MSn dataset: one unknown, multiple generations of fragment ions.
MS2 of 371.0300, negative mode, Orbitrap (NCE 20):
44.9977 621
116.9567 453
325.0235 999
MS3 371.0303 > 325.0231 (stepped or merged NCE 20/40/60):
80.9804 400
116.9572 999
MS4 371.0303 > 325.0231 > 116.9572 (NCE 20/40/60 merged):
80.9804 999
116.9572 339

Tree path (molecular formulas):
C15H16ClN2O3S2- -(CH2O2)-> C14H14ClN2OS2- -(C10H12N2OS)-> C4H2ClS-
Which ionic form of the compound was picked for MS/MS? [M+HCOO]-. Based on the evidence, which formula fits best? C14H15ClN2OS2. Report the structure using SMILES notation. C1CC(NC(=O)c2ccc(Cl)s2)CN1Cc1ccsc1.
